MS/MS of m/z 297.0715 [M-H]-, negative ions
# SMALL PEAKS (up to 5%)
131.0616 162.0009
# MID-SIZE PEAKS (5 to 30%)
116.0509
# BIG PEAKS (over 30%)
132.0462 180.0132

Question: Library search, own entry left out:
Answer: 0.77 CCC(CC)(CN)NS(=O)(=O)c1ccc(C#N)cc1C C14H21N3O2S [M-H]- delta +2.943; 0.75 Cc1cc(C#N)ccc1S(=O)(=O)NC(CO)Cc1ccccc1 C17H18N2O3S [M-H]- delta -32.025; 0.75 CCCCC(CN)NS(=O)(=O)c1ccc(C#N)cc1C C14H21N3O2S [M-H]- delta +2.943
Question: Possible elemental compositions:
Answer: C13H15FN2O3S (+0.1 ppm), C13H18ClF3S (+6.0 ppm), C13H10N6O3 (-8.9 ppm), C13H15F5S (-9.0 ppm), C15H13F3O3 (-9.7 ppm); 53 CHNOPSFCl formulas within 10 ppm
Question: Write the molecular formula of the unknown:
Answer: C13H15FN2O3S
Question: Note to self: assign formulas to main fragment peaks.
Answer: 180.0132 C5H7FNO3S-; 116.0509 C8H6N-
Question: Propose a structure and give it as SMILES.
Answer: Cc1ccc(C#N)cc1S(=O)(=O)N1CC(F)CC1CO
Question: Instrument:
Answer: Bruker timsTOF Pro 2
Question: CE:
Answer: 20 eV
Question: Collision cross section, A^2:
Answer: 158.9
